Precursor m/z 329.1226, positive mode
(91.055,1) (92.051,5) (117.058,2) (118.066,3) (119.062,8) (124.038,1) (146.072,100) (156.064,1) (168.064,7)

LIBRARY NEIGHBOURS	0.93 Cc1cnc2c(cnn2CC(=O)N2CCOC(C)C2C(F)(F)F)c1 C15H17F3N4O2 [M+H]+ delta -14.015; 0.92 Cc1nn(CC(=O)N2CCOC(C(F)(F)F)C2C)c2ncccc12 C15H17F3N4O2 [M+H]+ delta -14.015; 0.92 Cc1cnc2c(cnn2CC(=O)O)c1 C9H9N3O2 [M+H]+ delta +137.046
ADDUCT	[M+H]+
FORMULA	C14H15F3N4O2
PRECURSOR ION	C14H16F3N4O2+
FRAGMENTS	168.064 C6H9F3NO+
NAME	1-[3-methoxy-3-(trifluoromethyl)azetidin-1-yl]-2-{5-methyl-1H-pyrazolo[3,4-b]pyridin-1-yl}ethan-1-one
SMILES	n1(CC(=O)N2CC(OC)(C(F)(F)F)C2)ncc2cc(C)cnc21
INSTRUMENT	Bruker timsTOF Pro 2
COLLISION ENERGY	40 eV
CCS	168.9
